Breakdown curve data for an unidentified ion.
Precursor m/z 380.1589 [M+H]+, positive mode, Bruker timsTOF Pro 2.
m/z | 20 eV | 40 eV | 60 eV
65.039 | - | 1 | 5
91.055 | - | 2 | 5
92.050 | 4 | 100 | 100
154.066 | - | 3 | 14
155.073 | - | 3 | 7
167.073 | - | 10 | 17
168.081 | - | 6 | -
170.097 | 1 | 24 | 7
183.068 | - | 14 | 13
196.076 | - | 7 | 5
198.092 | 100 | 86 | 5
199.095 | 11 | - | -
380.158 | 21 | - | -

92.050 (C6H6N+) becomes the base peak at high energy, while 198.092 (C13H12NO+) holds that role at low energy.
FORMULA	C19H20F3N3O2
SMILES	O=C1CN(Cc2ccccc2OCc2cccnc2)CCN1CC(F)(F)F
NAME	4-({2-[(pyridin-3-yl)methoxy]phenyl}methyl)-1-(2,2,2-trifluoroethyl)piperazin-2-one
